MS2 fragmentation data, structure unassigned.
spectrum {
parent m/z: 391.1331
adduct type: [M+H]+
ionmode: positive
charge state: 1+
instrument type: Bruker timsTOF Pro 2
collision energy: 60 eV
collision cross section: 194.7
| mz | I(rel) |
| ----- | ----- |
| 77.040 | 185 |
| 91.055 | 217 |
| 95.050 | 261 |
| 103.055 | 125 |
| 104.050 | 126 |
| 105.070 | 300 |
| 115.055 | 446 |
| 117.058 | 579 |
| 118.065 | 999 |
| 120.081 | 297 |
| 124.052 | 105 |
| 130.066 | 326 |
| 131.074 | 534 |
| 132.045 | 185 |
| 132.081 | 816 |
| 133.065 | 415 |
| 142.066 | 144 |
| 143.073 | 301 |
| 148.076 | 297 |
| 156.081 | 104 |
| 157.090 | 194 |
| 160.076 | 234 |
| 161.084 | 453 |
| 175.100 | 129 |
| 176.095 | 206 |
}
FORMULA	C19H22N2O5S
SMILES	Cc1ccc(C2COCCN2S(=O)(=O)c2ccc3c(c2)CCCC(=O)N3)o1
